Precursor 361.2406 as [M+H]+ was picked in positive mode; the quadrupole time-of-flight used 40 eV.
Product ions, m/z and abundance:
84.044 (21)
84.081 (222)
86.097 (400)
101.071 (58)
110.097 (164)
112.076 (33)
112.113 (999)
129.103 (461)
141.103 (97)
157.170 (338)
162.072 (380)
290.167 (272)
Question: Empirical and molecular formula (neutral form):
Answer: C20H29FN4O
Question: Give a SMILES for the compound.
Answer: CCN(CCCN1CCCC1)C(=O)NCCc1c[nH]c2ccc(F)cc12
